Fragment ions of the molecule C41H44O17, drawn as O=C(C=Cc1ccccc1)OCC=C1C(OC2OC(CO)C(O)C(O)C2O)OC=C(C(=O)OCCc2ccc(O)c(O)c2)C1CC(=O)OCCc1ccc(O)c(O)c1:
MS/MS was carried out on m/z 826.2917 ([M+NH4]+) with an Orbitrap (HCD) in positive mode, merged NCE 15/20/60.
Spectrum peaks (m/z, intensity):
65.0383,6
91.0539,44
103.0539,21
119.0489,20
131.0489,49
137.0595,100
167.0338,16
267.1018,21
273.1124,4
303.0867,7
327.0865,4
345.0973,6
433.1289,17
475.1390,11
493.1499,4
629.2015,7
